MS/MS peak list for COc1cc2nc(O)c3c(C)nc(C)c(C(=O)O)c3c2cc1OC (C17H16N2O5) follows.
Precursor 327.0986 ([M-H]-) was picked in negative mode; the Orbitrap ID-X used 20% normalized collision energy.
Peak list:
223.0864 100,
225.1022 7,
251.0815 3 <C15H11N2O2->,
253.0970 26 <C15H13N2O2->,
283.1075 14 <C16H15N2O3->
